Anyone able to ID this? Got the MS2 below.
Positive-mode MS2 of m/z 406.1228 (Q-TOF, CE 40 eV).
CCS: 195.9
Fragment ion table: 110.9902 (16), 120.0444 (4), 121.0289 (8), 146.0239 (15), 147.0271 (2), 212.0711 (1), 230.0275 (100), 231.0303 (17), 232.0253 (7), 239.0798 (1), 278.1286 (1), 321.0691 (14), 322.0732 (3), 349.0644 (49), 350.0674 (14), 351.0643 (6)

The [M+H]+ assignment implies a neutral mass of 406.1228 - 1.0073 = 405.1155 Da.
formula_candidates=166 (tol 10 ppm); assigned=C22H19N3O3S; error=+2.0 ppm; rdbe=15
The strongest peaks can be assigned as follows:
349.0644 C19H13N2O3S+, loss of C3H7N
321.0691 C18H13N2O2S+, loss of C4H7NO
230.0275 C12H8NO2S+, loss of C10H12N2O
146.0239 C8H4NO2+, loss of C14H16N2OS
110.9902 C5H3OS+, loss of C17H17N3O2
Substructure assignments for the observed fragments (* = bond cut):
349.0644 *C(=O)c1cccc(NC(=O)c2ccc(NC(=O)c3cccs3)cc2)c1
321.0691 *c1cccc(NC(=O)c2ccc(NC(=O)c3cccs3)cc2)c1
230.0275 *C(=O)c1ccc(NC(=O)c2cccs2)cc1
110.9902 *C(=O)c1cccs1
All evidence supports C22H19N3O3S with the connectivity c1(NC(=O)c2cccs2)ccc(C(=O)Nc2cccc(C(=O)NC3CC3)c2)cc1.
